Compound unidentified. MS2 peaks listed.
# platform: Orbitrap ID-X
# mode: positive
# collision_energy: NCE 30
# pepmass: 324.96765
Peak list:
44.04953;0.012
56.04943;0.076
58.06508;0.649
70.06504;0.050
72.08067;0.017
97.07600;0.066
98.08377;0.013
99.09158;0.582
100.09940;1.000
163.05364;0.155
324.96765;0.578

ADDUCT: [M+H]+
FORMULA: C9H13BrN2O2S2
SMILES: CN1CCN(S(=O)(=O)c2ccc(Br)s2)CC1
